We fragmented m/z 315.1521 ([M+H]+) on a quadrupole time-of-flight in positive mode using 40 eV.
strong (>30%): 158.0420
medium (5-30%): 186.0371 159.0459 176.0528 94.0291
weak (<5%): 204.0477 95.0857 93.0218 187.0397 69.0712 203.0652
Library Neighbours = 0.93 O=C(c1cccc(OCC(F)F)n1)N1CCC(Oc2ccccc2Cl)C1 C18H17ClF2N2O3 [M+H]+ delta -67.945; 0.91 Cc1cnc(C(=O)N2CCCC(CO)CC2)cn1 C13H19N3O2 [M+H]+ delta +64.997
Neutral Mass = 314.1442
Formula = C15H20F2N2O3
Groups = amide, pyridine
Smiles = CC1CC(NC(=O)c2cccc(OCC(F)F)n2)CC(C)O1
